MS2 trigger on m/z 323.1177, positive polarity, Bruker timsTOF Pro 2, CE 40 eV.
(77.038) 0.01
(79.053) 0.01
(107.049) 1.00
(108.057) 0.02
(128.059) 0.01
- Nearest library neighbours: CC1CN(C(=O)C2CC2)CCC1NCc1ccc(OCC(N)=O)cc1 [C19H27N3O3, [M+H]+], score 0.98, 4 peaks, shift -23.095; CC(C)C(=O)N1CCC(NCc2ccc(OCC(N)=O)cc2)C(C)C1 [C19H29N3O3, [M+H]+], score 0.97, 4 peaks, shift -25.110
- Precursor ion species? [M+H]+
- Molecular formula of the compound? C14H18N4O3S
- Give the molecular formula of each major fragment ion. 107.049 C7H7O+
- Predicted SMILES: CC(C)Oc1ccc(CNC(=O)CSc2n[nH]c(=O)[nH]2)cc1
